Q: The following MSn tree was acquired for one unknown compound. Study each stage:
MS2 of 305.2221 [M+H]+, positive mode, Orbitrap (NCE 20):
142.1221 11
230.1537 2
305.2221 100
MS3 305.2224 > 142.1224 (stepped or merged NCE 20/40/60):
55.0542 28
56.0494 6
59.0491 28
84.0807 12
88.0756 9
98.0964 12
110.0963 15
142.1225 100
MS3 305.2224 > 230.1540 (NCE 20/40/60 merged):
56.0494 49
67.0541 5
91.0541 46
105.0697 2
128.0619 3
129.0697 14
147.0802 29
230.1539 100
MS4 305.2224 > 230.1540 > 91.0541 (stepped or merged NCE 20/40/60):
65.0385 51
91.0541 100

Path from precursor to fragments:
C18H29N2O2+ -(C10H13NO)-> C8H16NO+
C18H29N2O2+ -(C3H9NO)-> C15H20NO+ -(C8H13NO)-> C7H7+
1. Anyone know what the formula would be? C18H28N2O2
2. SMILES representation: COCCN1CCC(NC(=O)CCCc2ccccc2)CC1
